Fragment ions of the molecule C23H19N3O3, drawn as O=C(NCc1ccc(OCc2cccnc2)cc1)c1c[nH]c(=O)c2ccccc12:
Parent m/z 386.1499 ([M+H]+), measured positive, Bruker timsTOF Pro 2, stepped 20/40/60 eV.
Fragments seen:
```
198.0919 | 100
92.0506 | 100
172.0399 | 22
386.1508 | 21
186.0924 | 5
144.0452 | 3
```
CCS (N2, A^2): 182.4
